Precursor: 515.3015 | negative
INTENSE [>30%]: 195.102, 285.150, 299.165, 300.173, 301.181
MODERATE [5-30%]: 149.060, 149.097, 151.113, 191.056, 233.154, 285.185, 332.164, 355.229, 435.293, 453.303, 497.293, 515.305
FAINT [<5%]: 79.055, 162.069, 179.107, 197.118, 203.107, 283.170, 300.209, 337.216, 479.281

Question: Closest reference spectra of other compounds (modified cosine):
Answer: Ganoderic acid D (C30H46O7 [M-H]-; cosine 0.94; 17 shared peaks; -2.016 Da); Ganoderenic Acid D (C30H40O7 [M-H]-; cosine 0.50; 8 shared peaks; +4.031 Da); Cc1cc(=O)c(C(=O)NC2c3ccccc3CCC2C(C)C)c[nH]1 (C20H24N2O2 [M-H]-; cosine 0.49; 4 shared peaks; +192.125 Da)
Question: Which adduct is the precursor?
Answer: [M-H]-
Question: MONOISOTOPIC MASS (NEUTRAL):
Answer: 516.3087
Question: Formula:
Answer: C30H44O7
Question: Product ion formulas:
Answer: 301.181 C19H25O3-, 300.173 C19H24O3-, 299.165 C19H23O3-, 285.150 C18H21O3-, 195.102 C11H15O3-
Question: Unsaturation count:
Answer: 9
Question: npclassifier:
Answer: Terpenoids > Triterpenoids
Question: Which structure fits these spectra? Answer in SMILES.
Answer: C1(C(C)CC(=O)CC(C)C(=O)O)CC(O)C2(C)C3=C(C(=O)CC12C)C1(C)CCC(=O)C(C)(C)C1CC3O
Question: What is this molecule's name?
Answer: Ganoderic acid A
Question: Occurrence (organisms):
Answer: Ganoderma lucidum, Ganoderma sinense
Question: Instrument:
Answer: Orbitrap ID-X
Question: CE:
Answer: NCE 45%
